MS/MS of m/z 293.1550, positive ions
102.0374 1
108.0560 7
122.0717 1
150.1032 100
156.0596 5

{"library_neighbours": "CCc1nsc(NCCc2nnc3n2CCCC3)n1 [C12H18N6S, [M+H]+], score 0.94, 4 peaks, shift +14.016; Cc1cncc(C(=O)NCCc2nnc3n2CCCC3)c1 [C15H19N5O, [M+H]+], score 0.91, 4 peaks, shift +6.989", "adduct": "[M+H]+", "candidate_formulas": "C10H21FN6OS (-1.5 ppm), C13H20N6S (+2.4 ppm), C14H22F2O4 (-3.1 ppm); 20 CHNOPSFCl formulas within 10 ppm", "formula": "C13H20N6S", "fragments": "156.0596 C6H10N3S+, 150.1032 C8H12N3+, 108.0560 C5H6N3+", "smiles": "CC(C)c1nsc(NCCc2nnc3n2CCCC3)n1", "instrument": "Bruker timsTOF Pro 2", "collision_energy": "40 eV", "ccs": "170.7"}
